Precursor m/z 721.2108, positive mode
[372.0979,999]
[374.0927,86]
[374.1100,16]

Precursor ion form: [2M+Na]+. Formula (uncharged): C16H19N3O4S. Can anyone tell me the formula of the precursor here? C32H38N6NaO8S2+. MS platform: Bruker timsTOF Pro 2. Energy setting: stepped 20/40/60 eV. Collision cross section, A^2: 247.2.
